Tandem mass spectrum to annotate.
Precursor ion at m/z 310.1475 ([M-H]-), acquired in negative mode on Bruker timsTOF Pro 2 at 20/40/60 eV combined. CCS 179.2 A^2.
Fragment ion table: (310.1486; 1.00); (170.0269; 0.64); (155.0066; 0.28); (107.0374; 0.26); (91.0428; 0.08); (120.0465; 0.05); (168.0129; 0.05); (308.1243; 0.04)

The [M-H]- assignment implies a neutral mass of 310.1475 + 1.0073 = 311.1548 Da.
Taking C16H25NO3S from the 25 candidates at 10 ppm (-2.4 ppm error, RDBE 5).
Fragment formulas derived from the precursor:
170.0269 C7H8NO2S-, loss of C9H16O
168.0129 C7H6NO2S-, loss of C9H18O
155.0066 C6H5NO2S-, loss of C10H19O
91.0428 C6H5N-, loss of C10H19O3S
Product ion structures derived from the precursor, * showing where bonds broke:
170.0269 *Nc1ccc(S(C)(=O)=O)cc1
168.0129 *Nc1ccc(S(C)(=O)=O)cc1
155.0066 *Nc1ccc(S(*)(=O)=O)cc1
91.0428 *Nc1ccc(*)cc1
Output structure CS(=O)(=O)c1ccc(NCCCC2CCCCC2O)cc1, formula C16H25NO3S.
